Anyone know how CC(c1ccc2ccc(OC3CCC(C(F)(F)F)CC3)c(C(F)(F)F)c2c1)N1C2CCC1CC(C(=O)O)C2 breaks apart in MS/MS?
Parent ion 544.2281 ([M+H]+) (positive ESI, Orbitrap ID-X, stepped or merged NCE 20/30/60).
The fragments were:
95.085 (236, C7H11+), 110.096 (39, C7H12N+), 138.091 (156, C8H12NO+), 153.070 (56), 156.102 (999, C8H14NO2+), 170.073 (66), 171.061 (88), 171.080 (184), 191.067 (40), 199.055 (139), 219.062 (802, C13H9F2O+), 239.068 (609, C13H10F3O+), 389.136 (187, C22H20F3O3+), 544.231 (67, C28H32F6NO3+)
